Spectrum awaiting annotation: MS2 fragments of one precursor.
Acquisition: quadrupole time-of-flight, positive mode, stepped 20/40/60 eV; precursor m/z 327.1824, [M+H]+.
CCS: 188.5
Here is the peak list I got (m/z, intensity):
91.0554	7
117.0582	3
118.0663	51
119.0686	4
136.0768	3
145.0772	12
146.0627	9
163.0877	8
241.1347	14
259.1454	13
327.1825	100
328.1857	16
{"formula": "C18H22N4O2", "name": "rac-4-cyclopropyl-N-[(1R,2R)-2-hydroxy-4-[(1H-imidazol-1-yl)methyl]cyclopentyl]pyridine-2-carboxamide", "smiles": "O=C(NC1CC(Cn2ccnc2)CC1O)c1cc(C2CC2)ccn1"}
